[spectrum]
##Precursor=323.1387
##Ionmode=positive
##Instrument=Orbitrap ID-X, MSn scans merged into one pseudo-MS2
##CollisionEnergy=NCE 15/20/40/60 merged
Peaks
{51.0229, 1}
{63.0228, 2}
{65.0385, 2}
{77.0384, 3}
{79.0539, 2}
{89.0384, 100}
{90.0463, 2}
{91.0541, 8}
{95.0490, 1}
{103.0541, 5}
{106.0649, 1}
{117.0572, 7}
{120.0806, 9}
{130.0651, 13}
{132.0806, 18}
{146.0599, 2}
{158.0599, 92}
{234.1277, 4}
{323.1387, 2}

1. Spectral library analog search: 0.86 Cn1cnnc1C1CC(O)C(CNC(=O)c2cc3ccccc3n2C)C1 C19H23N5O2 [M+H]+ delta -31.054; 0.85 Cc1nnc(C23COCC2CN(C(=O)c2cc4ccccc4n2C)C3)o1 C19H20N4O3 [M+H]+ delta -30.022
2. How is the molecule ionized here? [M+H]+
3. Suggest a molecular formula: C19H18N2O3
4. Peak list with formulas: 158.0599 C10H8NO+, 132.0806 C9H10N+, 130.0651 C9H8N+, 120.0806 C8H10N+, 117.0572 C8H7N+, 103.0541 C8H7+, 91.0541 C7H7+, 89.0384 C7H5+
5. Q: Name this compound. EiM08-36801
6. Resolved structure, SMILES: Cn1c(C(=O)NC(Cc2ccccc2)C(=O)O)cc2ccccc21
